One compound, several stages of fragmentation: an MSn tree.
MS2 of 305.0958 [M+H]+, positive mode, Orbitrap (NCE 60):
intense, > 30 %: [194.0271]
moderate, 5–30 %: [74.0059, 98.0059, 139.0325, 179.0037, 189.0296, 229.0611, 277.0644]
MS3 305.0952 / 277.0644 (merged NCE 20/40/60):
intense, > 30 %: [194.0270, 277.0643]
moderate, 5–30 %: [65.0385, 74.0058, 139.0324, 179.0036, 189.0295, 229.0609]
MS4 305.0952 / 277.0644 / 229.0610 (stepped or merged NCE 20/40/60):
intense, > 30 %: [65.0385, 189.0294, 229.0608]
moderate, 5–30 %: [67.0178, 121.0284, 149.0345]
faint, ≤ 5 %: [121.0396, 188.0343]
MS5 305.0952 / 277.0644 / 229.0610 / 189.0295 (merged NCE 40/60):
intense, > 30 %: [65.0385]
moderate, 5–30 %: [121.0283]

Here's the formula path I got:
C15H17N2O3S+, minus C2H4 gives C13H13N2O3S+, minus CH4S gives C12H9N2O3+, minus C3H4 gives C9H5N2O3+
Question: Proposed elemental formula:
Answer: C15H16N2O3S
Question: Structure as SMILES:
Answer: CCOC(=O)c1ccc(Oc2cc(C)nc(SC)n2)cc1
